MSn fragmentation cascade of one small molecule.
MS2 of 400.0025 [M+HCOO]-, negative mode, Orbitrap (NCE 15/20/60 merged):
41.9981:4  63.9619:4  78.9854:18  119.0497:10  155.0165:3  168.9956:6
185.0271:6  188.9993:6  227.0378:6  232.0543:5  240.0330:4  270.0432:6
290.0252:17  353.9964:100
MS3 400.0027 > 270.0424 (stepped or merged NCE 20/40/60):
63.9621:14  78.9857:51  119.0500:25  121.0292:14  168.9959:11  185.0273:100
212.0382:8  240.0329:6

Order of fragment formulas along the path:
C13H16Cl2NO7S- -(C2H4Cl2O2)-> C11H12NO5S-
formula: C12H15Cl2NO5S
smiles: CS(=O)(=O)c1ccc(C(O)C(CO)NC(=O)C(Cl)Cl)cc1
name: thiamphenicol
